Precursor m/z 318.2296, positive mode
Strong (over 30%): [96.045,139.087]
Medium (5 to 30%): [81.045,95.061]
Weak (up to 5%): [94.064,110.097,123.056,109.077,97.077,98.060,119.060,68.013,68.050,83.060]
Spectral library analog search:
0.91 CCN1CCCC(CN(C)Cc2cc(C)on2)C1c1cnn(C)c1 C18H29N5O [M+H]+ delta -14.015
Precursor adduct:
[M+H]+
Top-ranked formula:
C17H27N5O
Give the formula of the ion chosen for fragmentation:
C17H28N5O+
Structure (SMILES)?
Cc1cc(CN(C)CC2CCCN(C)C2c2ccnn2C)no1
MS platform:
Bruker timsTOF Pro 2
Which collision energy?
60 eV
CCS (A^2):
172.9
